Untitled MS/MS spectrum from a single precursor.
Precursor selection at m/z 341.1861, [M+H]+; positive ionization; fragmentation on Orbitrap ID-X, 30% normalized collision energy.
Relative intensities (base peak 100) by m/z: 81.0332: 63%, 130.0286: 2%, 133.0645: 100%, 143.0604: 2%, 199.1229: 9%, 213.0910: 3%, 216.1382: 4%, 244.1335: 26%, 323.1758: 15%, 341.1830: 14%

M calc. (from [M+H]+): 341.1861 - 1.0073 = 340.1788 Da
Mass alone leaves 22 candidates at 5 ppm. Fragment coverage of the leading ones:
C20H24N2O3 +0.4 ppm, 100%
C13H24N8OS -1.6 ppm, 98%
C15H25ClN6O +2.9 ppm, 94%
C13H21FN8O2 +4.9 ppm, 93%
Second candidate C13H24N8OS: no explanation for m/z 216.1382. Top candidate C20H24N2O3: C14H18NO+.
With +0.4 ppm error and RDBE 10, C20H24N2O3 fits the fragments better than the alternatives.
Interpreting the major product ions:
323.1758 C20H23N2O2+, loss of water (H2O)
244.1335 C15H18NO2+, loss of C5H7NO
216.1382 C14H18NO+, loss of C6H7NO2
199.1229 C13H15N2+, loss of C7H10O3
133.0645 C9H9O+, loss of C11H16N2O2
81.0332 C5H5O+, loss of C15H20N2O2
Cleaved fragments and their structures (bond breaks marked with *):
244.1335 *C(=O)C1CCCN(C(=O)c2cc(C)cc(C)c2)C1
216.1382 *C1CCCN(C(=O)c2cc(C)cc(C)c2)C1
133.0645 *C(=O)c1cc(C)cc(C)c1
81.0332 *Cc1ccco1
Record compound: 1-(3,5-DIMETHYLBENZOYL)-N-[(FURAN-2-YL)METHYL]PIPERIDINE-3-CARBOXAMIDE [C20H24N2O3] Cc1cc(C)cc(C(=O)N2CCCC(C(=O)NCc3ccco3)C2)c1
